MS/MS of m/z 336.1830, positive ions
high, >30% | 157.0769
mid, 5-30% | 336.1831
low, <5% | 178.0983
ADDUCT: [M+H]+
FORMULA: C19H21N5O
FRAGMENTS: 157.0769 C10H9N2+
GROUPS: benzene ring; pyridine; morpholine; pyrazole
SMILES: c1ccc(-n2cc(CNc3cccnc3N3CCOCC3)cn2)cc1
INSTRUMENT: Bruker timsTOF Pro 2
COLLISION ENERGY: 20 eV
CCS: 188.7
